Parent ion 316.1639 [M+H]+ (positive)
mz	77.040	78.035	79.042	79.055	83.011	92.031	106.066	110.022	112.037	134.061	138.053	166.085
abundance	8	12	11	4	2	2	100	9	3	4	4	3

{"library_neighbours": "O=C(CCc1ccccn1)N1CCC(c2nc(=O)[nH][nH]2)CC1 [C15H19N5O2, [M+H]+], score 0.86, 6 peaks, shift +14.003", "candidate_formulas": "C10H18FN9O2 (-0.4 ppm), C10H26N3O6P (+2.2 ppm), C15H20F3N3O (+2.5 ppm), C9H22FN5O6 (+3.8 ppm), C9H23ClFN7O2 (-6.2 ppm); 31 CHNOPSFCl formulas within 10 ppm", "formula": "C15H20F3N3O", "precursor_ion": "C15H21F3N3O+", "fragments": "166.085 C7H11F3N+; 138.053 C5H7F3N+; 134.061 C8H8NO+; 112.037 C3H5F3N+; 110.022 C3H3F3N+; 106.066 C7H8N+", "smiles": "CC(C(=O)NC1CCN(CC(F)(F)F)CC1)c1cccnc1", "instrument": "Bruker timsTOF Pro 2", "collision_energy": "60 eV", "ccs": "178.9"}
